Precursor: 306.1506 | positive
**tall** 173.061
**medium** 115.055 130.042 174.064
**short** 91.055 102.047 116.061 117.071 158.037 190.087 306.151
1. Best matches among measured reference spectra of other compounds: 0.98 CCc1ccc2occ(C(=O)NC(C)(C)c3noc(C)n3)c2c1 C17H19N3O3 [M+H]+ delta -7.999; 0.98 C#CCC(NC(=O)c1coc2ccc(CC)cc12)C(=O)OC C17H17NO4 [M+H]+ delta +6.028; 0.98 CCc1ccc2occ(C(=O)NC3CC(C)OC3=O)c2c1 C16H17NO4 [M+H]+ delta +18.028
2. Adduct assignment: [M+H]+
3. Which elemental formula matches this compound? C17H20FNO3
4. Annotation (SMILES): CCc1ccc2occ(C(=O)NC3(CF)CCOCC3)c2c1
5. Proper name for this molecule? 5-ethyl-N-[4-(fluoromethyl)oxan-4-yl]-1-benzofuran-3-carboxamide
6. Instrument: Bruker timsTOF Pro 2
7. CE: 20/40/60 eV combined
8. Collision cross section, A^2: 168.3
